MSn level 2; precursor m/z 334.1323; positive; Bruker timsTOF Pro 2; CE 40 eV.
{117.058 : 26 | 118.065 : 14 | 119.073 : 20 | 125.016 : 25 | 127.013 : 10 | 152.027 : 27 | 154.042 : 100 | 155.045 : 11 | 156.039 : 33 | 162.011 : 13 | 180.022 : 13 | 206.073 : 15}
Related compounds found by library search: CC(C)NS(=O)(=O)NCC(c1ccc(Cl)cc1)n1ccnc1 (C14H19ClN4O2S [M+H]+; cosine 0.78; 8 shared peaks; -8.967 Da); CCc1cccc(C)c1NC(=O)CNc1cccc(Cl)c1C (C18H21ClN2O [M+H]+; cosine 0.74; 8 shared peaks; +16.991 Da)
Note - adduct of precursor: [M+H]+
Formulas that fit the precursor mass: C17H20ClN3O2 (+1.9 ppm), C15H19N5O2S (-2.8 ppm), C14H24ClN3O2S (-8.3 ppm), C11H25Cl2N3O4 (+8.4 ppm), C12H18ClF2N7 (-9.0 ppm); 59 CHNOPSFCl formulas within 10 ppm
From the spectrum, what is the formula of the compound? C17H20ClN3O2
Give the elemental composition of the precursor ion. C17H21ClN3O2+
Which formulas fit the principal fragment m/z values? 154.042 C8H9ClN+, 152.027 C8H7ClN+, 117.058 C8H7N+
What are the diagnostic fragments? 125.016 = chlorobenzyl
Annotated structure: O=C(CC1(O)CCC1)NCC(c1ccc(Cl)cc1)n1ccnc1
Can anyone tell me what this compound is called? N-[2-(4-chlorophenyl)-2-(1H-imidazol-1-yl)ethyl]-2-(1-hydroxycyclobutyl)acetamide
